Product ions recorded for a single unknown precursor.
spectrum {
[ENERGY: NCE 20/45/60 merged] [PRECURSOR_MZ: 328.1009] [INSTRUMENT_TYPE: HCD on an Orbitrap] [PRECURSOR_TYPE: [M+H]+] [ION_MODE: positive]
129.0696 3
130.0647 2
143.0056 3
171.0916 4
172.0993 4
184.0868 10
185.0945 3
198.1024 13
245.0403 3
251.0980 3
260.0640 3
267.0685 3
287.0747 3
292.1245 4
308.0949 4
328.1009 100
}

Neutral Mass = 327.0939
Formula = C18H15ClFN3
Groups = aniline nitrogen; benzene ring; pyrazole; aryl fluoride; aryl chloride
Smiles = Cc1ccc2c(c1)-c1cc(C)nn1C(c1c(F)cccc1Cl)N2
Name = 5-(2-chloro-6-fluorophenyl)-2,9-dimethyl-5,6-dihydropyrazolo[1,5-c]quinazoline
